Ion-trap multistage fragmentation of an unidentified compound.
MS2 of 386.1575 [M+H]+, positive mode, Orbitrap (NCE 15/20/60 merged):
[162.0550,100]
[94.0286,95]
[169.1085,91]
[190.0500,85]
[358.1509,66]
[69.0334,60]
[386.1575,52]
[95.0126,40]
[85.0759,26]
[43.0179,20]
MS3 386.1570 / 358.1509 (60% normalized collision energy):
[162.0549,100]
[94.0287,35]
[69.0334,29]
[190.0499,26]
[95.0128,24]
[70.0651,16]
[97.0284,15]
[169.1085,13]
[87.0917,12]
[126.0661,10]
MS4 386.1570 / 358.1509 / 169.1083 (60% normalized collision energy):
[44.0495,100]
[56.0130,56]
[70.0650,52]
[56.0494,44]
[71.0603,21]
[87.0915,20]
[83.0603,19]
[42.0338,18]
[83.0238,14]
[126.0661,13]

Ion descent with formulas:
C17H20N7O4+, minus N2 gives C17H20N5O4+
Suggest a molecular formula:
C17H19N7O4
Structure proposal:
Cc1oc(-c2ccco2)nc1CC(=O)N1CCN(C(=O)Cn2cnnn2)CC1
